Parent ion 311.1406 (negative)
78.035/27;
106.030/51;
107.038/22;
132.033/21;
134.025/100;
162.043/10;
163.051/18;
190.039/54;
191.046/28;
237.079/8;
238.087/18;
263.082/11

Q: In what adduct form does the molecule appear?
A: [M-H]-
Q: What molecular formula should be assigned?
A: C18H20N2O3
Q: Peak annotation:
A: 263.082 C16H11N2O2-; 238.087 C15H12NO2-; 237.079 C15H11NO2-; 191.046 C9H7N2O3-; 190.039 C9H6N2O3-; 163.051 C8H7N2O2-; 162.043 C8H6N2O2-
Q: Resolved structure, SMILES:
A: CNC(=O)c1cc(OC)ccc1NC(=O)c1cccc(C)c1C
Q: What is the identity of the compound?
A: 2-(2,3-dimethylbenzamido)-5-methoxy-N-methylbenzamide
Q: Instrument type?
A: Bruker timsTOF Pro 2
Q: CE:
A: 60 eV
Q: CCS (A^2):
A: 179.4
